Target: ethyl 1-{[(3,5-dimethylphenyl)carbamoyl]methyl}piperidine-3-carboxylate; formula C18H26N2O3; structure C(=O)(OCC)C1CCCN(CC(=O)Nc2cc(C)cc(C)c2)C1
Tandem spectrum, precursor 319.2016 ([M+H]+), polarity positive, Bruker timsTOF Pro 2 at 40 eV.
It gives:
96.082 2 "C6H10N+"
99.045 23 "C5H7O2+"
124.077 8 "C7H10NO+"
127.076 12 "C7H11O2+"
142.087 52 "C7H12NO2+"
170.118 100 "C9H16NO2+"
CCS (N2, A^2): 185.7
